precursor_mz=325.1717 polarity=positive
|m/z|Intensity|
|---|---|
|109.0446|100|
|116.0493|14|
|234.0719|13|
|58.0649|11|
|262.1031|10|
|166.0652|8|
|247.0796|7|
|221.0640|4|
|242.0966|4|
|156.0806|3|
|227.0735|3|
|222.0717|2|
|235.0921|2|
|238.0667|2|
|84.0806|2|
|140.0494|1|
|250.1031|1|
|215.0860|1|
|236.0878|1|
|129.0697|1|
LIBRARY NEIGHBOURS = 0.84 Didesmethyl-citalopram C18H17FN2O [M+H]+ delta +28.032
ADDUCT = [M+H]+
NEUTRAL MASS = 324.1638
FORMULA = C20H21FN2O
FRAGMENTS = 262.1031 C18H13FN+, 247.0796 C17H10FN+, 234.0719 C16H9FN+, 221.0640 C15H8FN+, 166.0652 C12H8N+, 116.0493 C8H6N+, 109.0446 C7H6F+, 58.0649 C3H8N+
DIAGNOSTIC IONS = 109.0446 = fluorobenzyl, 58.0649 = dimethyliminium
RDBE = 11
SMILES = CN(C)CCCC1(c2ccc(F)cc2)OCc2cc(C#N)ccc21
NAME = Escitalopram
INSTRUMENT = Orbitrap ID-X
COLLISION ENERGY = NCE 45%
